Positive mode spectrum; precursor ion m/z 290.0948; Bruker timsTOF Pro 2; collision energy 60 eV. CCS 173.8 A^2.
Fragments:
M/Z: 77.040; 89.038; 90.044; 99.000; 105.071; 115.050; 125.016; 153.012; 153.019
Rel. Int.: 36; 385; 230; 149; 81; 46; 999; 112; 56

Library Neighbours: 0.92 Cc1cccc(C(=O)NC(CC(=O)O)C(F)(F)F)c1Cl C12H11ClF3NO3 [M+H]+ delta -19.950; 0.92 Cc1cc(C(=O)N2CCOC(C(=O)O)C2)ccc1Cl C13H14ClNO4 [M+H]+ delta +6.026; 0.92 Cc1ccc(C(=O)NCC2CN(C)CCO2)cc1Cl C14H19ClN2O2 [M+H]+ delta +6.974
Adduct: [M+H-NH3]+
Formula: C16H19ClN2O2
Precursor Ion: C16H17ClNO2+
Smiles: Cc1cc(Cl)cc(C(=O)N2CC3CCCC3C2C(N)=O)c1
